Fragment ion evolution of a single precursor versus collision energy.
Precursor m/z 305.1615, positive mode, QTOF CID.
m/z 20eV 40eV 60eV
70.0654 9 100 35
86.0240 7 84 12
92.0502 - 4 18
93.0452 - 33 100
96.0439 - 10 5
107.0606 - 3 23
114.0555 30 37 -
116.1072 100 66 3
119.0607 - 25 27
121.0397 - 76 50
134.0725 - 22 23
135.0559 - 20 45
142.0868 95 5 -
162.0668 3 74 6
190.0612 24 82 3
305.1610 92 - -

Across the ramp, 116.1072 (C6H14NO+) is the base peak at the low end and 93.0452 (C5H5N2+) at the high end.
Adduct	[M+H]+
Formula	C15H20N4O3
Smiles	CCOC1CCN(C(=O)Nc2cn(C)nc2-c2ccco2)C1
